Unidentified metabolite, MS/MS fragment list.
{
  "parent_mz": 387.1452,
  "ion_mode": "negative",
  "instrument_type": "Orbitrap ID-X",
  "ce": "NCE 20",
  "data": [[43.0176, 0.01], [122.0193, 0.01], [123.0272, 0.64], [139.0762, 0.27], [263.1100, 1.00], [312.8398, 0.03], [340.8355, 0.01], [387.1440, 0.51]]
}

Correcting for [M-H]-, the parent compound comes out at 387.1452 + 1.0073 = 388.1525 Da.
Within 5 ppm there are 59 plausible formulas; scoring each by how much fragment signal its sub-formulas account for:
C14H24N6O5S -1.1 ppm, 98%
C10H20F4N10S -1.2 ppm, 98%
C22H28O2S2 -1.5 ppm, 98%
Equal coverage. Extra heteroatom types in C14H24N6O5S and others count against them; C22H28O2S2 stands (-1.5 ppm, RDBE 9).
Given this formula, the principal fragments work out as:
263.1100 C15H19O2S-, loss of C7H8S
139.0762 C8H11O2-, loss of C14H16S2
123.0272 C7H7S-, loss of C15H20O2S
Product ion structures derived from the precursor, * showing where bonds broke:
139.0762 *CCC(*)CCCCC(=O)O
Formula C22H28O2S2 - structure O=C(O)CCCCC(CCSCc1ccccc1)SCc1ccccc1.
